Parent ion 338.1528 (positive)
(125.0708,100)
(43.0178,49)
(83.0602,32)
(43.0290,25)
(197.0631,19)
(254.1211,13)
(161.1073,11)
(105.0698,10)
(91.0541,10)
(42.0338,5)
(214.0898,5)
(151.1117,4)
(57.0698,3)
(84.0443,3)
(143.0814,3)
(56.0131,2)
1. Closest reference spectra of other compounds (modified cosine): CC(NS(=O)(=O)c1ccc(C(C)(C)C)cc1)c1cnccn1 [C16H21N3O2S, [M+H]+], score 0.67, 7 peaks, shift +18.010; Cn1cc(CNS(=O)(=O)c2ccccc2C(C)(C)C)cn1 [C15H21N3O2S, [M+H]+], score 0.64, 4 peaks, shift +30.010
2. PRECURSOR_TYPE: [M+H]+
3. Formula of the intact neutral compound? C16H23N3O3S
4. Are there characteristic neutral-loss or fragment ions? 57.0698 = butyl cation
5. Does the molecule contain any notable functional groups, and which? sulfonamide, benzene ring
6. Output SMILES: Cc1nc(C(C)(C)NS(=O)(=O)c2ccc(C(C)(C)C)cc2)no1
7. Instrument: Orbitrap ID-X, MSn scans merged into one pseudo-MS2
8. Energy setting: merged NCE 15/20/40/60
